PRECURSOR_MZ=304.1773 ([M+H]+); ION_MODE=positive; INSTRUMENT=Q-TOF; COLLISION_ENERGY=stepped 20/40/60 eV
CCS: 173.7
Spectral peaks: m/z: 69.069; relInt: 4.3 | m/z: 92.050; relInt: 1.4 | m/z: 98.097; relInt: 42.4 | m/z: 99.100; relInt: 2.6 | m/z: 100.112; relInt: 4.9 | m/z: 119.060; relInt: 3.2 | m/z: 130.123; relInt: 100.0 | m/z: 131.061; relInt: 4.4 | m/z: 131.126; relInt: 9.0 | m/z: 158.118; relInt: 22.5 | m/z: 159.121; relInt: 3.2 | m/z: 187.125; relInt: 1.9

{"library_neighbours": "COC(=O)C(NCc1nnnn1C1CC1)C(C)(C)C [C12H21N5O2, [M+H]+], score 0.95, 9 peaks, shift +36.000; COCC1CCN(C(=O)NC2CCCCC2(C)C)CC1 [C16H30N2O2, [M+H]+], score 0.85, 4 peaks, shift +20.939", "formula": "C15H21N5O2", "smiles": "COC(=O)C(NCc1nnnn1-c1ccccc1)C(C)(C)C"}
